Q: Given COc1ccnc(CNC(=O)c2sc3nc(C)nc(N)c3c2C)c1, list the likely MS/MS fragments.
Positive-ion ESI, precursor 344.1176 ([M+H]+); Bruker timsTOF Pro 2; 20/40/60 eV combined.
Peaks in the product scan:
mz,intensity
206.039,100
344.118,45
137.017,42
178.044,30
110.007,6
122.061,5
326.108,5
165.013,4
165.066,3
180.060,3
93.045,2
